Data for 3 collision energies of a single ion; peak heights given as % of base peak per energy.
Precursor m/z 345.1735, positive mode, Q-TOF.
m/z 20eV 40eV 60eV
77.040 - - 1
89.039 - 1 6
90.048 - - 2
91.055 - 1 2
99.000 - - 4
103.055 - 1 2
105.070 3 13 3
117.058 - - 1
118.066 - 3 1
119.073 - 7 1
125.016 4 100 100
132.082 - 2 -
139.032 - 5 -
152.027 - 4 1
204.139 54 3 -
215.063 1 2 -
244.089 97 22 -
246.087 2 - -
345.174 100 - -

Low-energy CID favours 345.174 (C20H26ClN2O+), whereas high-energy CID favours 125.016 (C7H6Cl+).
Adduct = [M+H]+
Fragments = 244.089 C15H15ClN+; 204.139 C13H18NO+; 125.016 C7H6Cl+; 105.070 C8H9+
Formula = C20H25ClN2O
Smiles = OC1CCN(Cc2ccc(CNCc3ccccc3Cl)cc2)CC1
